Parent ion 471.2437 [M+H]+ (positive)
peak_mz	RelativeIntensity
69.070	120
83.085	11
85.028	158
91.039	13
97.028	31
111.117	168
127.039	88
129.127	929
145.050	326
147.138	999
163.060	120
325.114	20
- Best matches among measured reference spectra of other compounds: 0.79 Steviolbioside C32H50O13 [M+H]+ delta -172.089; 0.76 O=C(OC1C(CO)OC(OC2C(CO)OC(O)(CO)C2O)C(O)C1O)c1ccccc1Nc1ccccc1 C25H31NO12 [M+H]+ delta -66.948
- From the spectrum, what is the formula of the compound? C20H38O12
- Assigned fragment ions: 147.138 C8H19O2+; 145.050 C6H9O4+; 129.127 C8H17O+; 111.117 C8H15+; 85.028 C4H5O2+
- Class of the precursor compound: Fatty Acyls / Fatty acyl glycosides
- Substructures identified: alcohol, glycoside
- Canonical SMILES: CC(C)CCC(O)CCOC1OC(CO)C(O)C(O)C1OC1OC(CO)C(O)C(O)C1O
- Instrument: Orbitrap ID-X
- Collision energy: 20% (normalized)
